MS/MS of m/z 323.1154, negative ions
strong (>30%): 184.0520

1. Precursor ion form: [M-H]-
2. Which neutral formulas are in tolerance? C17H16N4O3 (+1.3 ppm), C15H15F3N4O (+8.9 ppm), C15H26Cl2O3 (-9.9 ppm); 51 CHNOPSFCl formulas within 10 ppm
3. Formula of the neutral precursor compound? C17H16N4O3
4. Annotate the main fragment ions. 184.0520 C10H6N3O-
5. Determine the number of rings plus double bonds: 12
6. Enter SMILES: CCN1CC(c2nc(-c3cccc4ncc(O)cc34)no2)CC1=O
7. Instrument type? Bruker timsTOF Pro 2
8. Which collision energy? 40 eV
9. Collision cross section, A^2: 184.7
